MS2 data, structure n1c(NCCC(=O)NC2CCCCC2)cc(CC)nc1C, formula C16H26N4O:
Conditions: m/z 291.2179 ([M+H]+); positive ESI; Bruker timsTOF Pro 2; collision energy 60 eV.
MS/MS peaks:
97.077 [0.02] (C5H9N2+); 107.061 [0.03] (C6H7N2+); 108.069 [0.04] (C6H8N2+); 109.076 [0.04] (C6H9N2+); 122.084 [0.04] (C7H10N2+)
123.080 [0.02] (C8H11O+); 135.080 [0.06] (C9H11O+); 138.103 [0.06] (C7H12N3+); 150.103 [1.00] (C8H12N3+)
CCS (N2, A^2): 184.3
